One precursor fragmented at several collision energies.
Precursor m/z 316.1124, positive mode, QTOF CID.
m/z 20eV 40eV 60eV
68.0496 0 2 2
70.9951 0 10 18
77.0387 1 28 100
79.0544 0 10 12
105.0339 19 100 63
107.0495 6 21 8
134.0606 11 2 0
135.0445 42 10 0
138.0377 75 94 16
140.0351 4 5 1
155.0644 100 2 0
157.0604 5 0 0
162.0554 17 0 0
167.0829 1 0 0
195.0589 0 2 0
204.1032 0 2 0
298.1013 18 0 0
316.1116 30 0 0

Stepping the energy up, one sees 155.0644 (C7H11N2S+) lose its lead to 77.0387 (C6H5+).
adduct	[M+H]+
fragments	298.1013 C16H16N3OS+, 162.0554 C9H8NO2+, 155.0644 C7H11N2S+, 138.0377 C7H8NS+, 134.0606 C8H8NO+, 107.0495 C7H7O+, 105.0339 C7H5O+, 79.0544 C6H7+
formula	C16H17N3O2S
smiles	s1cc(CNC(=O)CNC(=O)c2ccccc2)nc1C1CC1
